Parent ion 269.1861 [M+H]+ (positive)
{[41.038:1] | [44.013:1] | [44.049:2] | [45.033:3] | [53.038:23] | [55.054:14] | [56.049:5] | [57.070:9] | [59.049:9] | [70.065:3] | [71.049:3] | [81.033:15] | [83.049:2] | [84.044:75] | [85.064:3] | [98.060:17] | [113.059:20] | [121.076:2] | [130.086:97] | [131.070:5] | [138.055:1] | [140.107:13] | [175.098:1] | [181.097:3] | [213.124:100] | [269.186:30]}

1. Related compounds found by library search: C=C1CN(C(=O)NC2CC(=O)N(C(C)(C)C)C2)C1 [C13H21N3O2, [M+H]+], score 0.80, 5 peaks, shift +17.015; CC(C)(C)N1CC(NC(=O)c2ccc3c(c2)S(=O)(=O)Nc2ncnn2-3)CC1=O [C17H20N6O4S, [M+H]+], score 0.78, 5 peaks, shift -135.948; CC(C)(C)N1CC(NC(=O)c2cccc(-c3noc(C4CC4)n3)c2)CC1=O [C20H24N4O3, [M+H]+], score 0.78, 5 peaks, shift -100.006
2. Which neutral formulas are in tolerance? C14H24N2O3 (+0.5 ppm), C7H24N8OS (-2.1 ppm), C8H25N6O2P (+4.3 ppm); 6 CHNOPSFCl formulas within 5 ppm
3. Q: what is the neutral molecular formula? C14H24N2O3
4. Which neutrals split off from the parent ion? C4H8 (butene) to 213.124
5. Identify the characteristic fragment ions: 57.070 = butyl cation
6. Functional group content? amide; lactam; methoxy
7. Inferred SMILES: COCC1(C(=O)NC2CC(=O)N(C(C)(C)C)C2)CC1
8. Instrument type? Orbitrap ID-X
9. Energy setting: NCE 15/20/30/60 merged
